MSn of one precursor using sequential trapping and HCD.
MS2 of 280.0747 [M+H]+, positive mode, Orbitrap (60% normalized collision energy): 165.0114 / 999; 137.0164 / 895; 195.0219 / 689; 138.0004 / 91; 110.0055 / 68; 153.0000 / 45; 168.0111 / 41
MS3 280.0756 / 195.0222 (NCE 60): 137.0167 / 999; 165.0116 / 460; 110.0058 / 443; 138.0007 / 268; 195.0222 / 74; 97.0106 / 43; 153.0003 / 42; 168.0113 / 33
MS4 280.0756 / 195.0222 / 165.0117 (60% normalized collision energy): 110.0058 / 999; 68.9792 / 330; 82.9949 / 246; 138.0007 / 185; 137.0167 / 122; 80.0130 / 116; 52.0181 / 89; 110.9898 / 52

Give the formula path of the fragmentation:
C12H14N3O3S+, minus C4H7NO gives C8H7N2O2S+, minus CH2O gives C7H5N2OS+
Chemical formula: C12H13N3O3S. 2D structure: CC(C)NC(=O)Nc1nc2cc3c(cc2s1)OCO3.
